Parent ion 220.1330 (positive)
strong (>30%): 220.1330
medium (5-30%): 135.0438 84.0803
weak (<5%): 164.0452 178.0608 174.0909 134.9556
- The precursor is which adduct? [M+H]+
- What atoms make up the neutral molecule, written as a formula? C13H17NO2
- Product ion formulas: 135.0438 C8H7O2+, 84.0803 C5H10N+
- Observed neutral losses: C5H11N (piperidine) to 135.0438
- What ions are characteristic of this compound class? 84.0803 = tetrahydropyridinium (piperidine type)
- functional_groups: carboxylic acid, tertiary amine, benzene ring, piperidine
- Elucidated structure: O=C(O)c1cccc(CN2CCCCC2)c1
- MS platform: Orbitrap ID-X
- Which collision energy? NCE 20
